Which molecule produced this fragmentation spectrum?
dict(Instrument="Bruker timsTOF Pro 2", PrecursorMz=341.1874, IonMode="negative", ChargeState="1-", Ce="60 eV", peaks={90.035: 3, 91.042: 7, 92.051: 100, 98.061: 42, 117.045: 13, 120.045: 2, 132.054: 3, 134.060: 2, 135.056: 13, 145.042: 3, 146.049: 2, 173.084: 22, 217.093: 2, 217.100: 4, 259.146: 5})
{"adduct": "[M-H]-", "formula": "C20H26N2O3", "smiles": "CC1CC1C(=O)Nc1cccc(C(=O)NC2(C)CCOC2C2CC2)c1", "name": "N-(2-cyclopropyl-3-methyloxolan-3-yl)-3-(2-methylcyclopropaneamido)benzamide"}
